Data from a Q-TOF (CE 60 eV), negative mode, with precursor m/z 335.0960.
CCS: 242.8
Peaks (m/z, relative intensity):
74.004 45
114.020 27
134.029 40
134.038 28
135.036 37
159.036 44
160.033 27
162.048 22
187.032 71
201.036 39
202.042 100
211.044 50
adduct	[M-H]-
neutral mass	336.1034
precursor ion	C15H13F2N4O3-
fragments	159.036 C9H4FN2-, 134.029 C7H3FN2-, 74.004 C5N-
formula	C15H14F2N4O3
rdbe	10
groups	carboxylic acid; amide; pyridine; piperidine; pyrazole; aryl fluoride
smiles	O=C(O)c1cn[nH]c1C1CCCCN1C(=O)c1ncc(F)cc1F
